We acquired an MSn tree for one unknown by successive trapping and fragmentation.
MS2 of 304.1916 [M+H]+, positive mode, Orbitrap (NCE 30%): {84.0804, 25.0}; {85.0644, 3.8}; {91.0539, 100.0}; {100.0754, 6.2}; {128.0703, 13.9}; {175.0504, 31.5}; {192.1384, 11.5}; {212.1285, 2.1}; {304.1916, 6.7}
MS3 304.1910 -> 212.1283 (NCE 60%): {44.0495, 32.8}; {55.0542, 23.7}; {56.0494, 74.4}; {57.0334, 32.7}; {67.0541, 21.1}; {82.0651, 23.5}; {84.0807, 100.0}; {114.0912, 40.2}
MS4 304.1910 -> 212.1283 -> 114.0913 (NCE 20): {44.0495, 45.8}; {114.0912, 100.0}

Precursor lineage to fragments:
C18H26NO3+ -(C7H8)-> C11H18NO3+ -(C5H6O2)-> C6H12NO+
Which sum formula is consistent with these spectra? C18H25NO3. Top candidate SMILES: O=C(C1CCCOC1)N1CCC(OCc2ccccc2)CC1.
